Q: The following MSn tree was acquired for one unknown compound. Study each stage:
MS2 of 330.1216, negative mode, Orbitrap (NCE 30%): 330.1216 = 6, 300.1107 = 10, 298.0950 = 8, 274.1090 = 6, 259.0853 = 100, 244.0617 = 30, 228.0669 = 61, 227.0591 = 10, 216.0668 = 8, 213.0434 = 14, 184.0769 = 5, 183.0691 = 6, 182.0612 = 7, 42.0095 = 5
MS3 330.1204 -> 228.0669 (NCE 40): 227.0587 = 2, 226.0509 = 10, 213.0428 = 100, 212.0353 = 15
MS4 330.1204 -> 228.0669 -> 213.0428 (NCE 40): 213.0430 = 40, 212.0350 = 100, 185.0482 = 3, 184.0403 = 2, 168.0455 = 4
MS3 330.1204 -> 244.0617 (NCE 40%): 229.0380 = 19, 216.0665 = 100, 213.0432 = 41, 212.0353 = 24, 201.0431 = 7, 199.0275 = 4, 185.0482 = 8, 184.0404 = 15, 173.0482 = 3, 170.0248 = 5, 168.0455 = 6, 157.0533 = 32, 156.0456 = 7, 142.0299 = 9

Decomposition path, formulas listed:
C15H16N5O4- -(C2H6N4O)-> C13H10NO3- -(CH3)-> C12H7NO3-
Question: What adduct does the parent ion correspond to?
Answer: [M-H]-
Question: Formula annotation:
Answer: C15H17N5O4
Question: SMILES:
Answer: COC(=O)C1=C(C)Nc2nnnn2C1c1ccc(OC)cc1OC
